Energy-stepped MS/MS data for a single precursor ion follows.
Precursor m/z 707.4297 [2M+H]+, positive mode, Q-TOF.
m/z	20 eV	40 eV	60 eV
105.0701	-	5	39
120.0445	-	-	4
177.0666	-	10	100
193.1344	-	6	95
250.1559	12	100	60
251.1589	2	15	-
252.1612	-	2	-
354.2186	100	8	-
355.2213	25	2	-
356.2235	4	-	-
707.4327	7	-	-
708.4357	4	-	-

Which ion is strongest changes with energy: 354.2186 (C21H28N3O2+) at the low end, 177.0666 (C9H9N2O2+) at the high end.
1. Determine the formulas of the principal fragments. 354.2186 C21H28N3O2+, 250.1559 C13H20N3O2+, 193.1344 C11H17N2O+, 177.0666 C9H9N2O2+, 105.0701 C8H9+
2. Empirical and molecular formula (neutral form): C21H27N3O2
3. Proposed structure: CCN(CC)C(=O)c1cccc(NC(=O)CNC(C)c2ccccc2)c1
